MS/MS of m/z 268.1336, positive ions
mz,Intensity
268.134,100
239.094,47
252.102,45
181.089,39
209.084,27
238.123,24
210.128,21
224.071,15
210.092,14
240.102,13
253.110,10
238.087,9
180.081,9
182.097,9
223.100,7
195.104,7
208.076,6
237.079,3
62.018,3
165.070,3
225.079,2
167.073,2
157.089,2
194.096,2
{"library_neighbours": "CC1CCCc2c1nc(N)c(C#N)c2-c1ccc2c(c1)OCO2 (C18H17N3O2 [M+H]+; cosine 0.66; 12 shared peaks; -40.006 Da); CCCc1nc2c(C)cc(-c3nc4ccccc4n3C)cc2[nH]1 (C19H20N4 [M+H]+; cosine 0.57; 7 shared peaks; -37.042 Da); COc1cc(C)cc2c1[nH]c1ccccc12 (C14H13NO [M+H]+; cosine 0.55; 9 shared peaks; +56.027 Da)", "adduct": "[M+H]+", "candidate_formulas": "C8H19FN5O2P (+1.1 ppm), C17H17NO2 (+1.5 ppm), C14H18FNO3 (-2.8 ppm), C7H15F2N7O2 (+3.0 ppm); 10 CHNOPSFCl formulas within 5 ppm", "formula": "C17H17NO2", "smiles": "CCc1cccc2c1N(C)Cc1cc3c(cc1-2)OCO3", "name": "HLY78", "instrument": "Orbitrap ID-X", "collision_energy": "merged NCE 20/45/60"}
